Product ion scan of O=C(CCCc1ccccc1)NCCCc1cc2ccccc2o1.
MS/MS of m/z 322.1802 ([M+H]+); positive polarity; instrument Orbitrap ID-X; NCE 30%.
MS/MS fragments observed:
abundant [> 30 %] at m/z 176.1064 [C11H14NO+].
less abundant [5–30 %] at m/z 147.0799 [C10H11O+] 159.0799 [C11H11O+].
low abundance [≤ 5 %] at m/z 129.0694 [C10H9+] 91.0538 [C7H7+].
